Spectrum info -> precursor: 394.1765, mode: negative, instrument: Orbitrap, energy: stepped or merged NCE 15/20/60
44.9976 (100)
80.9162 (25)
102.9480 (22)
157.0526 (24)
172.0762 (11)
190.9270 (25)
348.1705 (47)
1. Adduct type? [M+HCOO]-
2. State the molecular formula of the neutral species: C21H23N3O2
3. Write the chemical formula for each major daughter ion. 348.1705 C21H22N3O2-; 172.0762 C11H10NO-
4. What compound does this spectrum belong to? 1-ETHYL-4-(4-METHOXYPHENYL)-N-[1-(PYRIDIN-3-YL)ETHYL]-1H-PYRROLE-2-CARBOXAMIDE
5. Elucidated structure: CCn1cc(-c2ccc(OC)cc2)cc1C(=O)NC(C)c1cccnc1
